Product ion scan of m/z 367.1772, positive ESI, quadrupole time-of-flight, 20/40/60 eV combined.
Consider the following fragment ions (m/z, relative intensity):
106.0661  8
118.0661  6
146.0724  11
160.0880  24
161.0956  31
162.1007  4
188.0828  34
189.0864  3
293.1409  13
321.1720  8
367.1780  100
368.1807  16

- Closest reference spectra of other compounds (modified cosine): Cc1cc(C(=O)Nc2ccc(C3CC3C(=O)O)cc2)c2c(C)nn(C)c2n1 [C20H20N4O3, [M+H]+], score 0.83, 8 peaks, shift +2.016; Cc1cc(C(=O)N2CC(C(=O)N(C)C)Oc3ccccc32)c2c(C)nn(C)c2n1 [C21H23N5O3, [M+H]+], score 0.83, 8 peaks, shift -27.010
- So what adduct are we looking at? [M+H]+
- Possible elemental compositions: C20H22N4O3 (+2.0 ppm), C20H30O2S2 (+3.3 ppm), C15H22F4N4O2 (+5.6 ppm), C13H19FN10O2 (+6.2 ppm); 66 CHNOPSFCl formulas within 10 ppm
- Proposed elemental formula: C20H22N4O3
- Main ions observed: 321.1720 C19H21N4O+, 293.1409 C17H17N4O+, 188.0828 C10H10N3O+, 160.0880 C9H10N3+, 146.0724 C8H8N3+, 118.0661 C8H8N+, 106.0661 C7H8N+
- Top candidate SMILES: Cc1cc(C(=O)Nc2ccc(CC(C)C(=O)O)cc2)c2c(C)nn(C)c2n1
